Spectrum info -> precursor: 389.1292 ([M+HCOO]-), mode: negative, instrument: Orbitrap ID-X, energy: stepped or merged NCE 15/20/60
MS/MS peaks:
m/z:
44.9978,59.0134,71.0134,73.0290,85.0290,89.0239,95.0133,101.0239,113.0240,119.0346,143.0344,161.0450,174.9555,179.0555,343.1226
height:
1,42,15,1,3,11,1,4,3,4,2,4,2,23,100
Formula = C12H24O11
Np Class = Carbohydrates / Saccharides / Disaccharides
Smiles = OCC(O)C(O)C(OC1OC(CO)C(O)C(O)C1O)C(O)CO
Reported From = Helianthus annuus
